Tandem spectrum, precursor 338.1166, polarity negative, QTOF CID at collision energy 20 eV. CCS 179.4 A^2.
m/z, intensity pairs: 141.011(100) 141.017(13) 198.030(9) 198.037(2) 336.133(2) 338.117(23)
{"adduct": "[M-H]-", "formula": "C17H22ClNO4", "fragments": "198.030 C9H9ClNO2-; 141.011 C7H6ClO-", "smiles": "Cc1ccc(Cl)c(OCC(=O)NC2CC(O)C23CCOCC3)c1", "name": "2-(2-chloro-5-methylphenoxy)-N-[(1R,3R)-3-hydroxy-7-oxaspiro[3.5]nonan-1-yl]acetamide"}
